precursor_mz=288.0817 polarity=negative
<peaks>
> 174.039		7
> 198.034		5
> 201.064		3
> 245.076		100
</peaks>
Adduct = [M-H]-
Neutral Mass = 289.0885
Candidate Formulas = C14H15N3O2S (+1.7 ppm), C9H16ClN7S (+4.6 ppm), C6H20ClN7S2 (-7.0 ppm), C9H21FNO4PS (-8.0 ppm); 41 CHNOPSFCl formulas within 10 ppm
Formula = C14H15N3O2S
Fragments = 245.076 C13H13N2OS-; 174.039 C10H8NS-
Smiles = c1(NC(C)C(=O)NC(N)=O)cccc(-c2ccsc2)c1
Instrument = Bruker timsTOF Pro 2
Collision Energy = stepped 20/40/60 eV
Ccs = 180.0
